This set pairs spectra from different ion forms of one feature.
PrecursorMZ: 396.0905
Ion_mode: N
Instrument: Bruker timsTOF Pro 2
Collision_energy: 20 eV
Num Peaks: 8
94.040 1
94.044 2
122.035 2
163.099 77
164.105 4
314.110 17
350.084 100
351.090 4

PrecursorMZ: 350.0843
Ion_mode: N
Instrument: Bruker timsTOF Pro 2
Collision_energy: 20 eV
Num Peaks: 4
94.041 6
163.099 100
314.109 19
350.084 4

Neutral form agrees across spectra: 351.0923 from 396.0905 as [M+HCOO]-; 351.0916 from 350.0843 as [M-H]-.
formula: C15H18ClN5OS
fragments: from the [M-H]- precursor, 314.109 C15H16N5OS-; 163.099 C8H11N4-; 94.041 C4H4N3-
smiles: O=C(NCCc1ccc(Cl)s1)N1CCN(c2cnccn2)CC1
